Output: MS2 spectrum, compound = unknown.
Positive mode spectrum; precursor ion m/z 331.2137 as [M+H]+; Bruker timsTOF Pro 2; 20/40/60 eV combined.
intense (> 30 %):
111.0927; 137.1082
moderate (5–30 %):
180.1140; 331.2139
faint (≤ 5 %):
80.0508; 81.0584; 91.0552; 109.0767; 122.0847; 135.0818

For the [M+H]+ case the neutral comes to 331.2137 - 1.0073 = 330.2064 Da.
Within 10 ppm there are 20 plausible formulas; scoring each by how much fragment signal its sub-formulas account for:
C15H27FN4O3 -0.9 ppm, 100%
C16H31N2O3P -2.4 ppm, 100%
C18H26N4O2 +2.6 ppm, 100%
C13H27ClN8 +5.2 ppm, 100%
Coverage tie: C18H26N4O2 and C13H27ClN8. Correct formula C18H26N4O2, mass error +2.6 ppm, RDBE 8.
Major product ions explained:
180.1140 C9H14N3O+, loss of C9H13NO
137.1082 C8H13N2+, loss of C10H14N2O2
135.0818 C9H11O+, loss of C9H16N4O
111.0927 C6H11N2+, loss of C12H16N2O2
Correct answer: CCOc1ccccc1CNC(=O)NC(C)c1c(C)nn(C)c1C with formula C18H26N4O2
